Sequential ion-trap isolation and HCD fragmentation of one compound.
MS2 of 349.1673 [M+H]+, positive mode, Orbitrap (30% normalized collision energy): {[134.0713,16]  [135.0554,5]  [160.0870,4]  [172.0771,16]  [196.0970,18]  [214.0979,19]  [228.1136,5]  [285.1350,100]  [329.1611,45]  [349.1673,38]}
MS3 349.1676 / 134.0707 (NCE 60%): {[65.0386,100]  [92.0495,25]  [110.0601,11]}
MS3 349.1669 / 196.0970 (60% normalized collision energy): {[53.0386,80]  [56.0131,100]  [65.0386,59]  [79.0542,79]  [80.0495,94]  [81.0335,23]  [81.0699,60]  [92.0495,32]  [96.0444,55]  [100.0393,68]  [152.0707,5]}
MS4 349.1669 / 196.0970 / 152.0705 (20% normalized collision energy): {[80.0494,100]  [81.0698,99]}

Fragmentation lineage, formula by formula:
C17H22FN4O3+, minus C10H14FNO3 gives C7H8N3+
Give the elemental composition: C17H21FN4O3. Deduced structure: Cc1cccc(-c2noc(CC3CCN(C(=O)OCCF)CC3)n2)n1.
